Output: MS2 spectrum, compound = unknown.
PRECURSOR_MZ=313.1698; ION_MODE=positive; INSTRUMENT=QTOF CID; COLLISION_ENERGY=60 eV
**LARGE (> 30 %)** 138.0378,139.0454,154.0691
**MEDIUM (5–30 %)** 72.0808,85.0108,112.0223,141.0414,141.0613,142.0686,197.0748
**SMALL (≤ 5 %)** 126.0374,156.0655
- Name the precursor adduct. [M+H]+
- Neutral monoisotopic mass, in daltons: 312.1620
- What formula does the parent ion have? C14H25N4O2S+
- What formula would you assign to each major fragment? 197.0748 C9H13N2OS+; 154.0691 C8H12NS+; 142.0686 C7H12NS+; 141.0613 C7H11NS+; 139.0454 C7H9NS+; 138.0378 C7H8NS+; 112.0223 C5H6NS+; 72.0808 C4H10N+
- Which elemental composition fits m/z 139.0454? C7H9NS+
- The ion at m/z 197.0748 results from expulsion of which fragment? C5H12N2O
- Best-fit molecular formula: C14H24N4O2S
- Calc. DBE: 5
- Structural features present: amide; urea; thiazole
- Give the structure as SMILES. N(C(=O)NCCc1csc(C(C)C)n1)C(C)C(=O)N(C)C
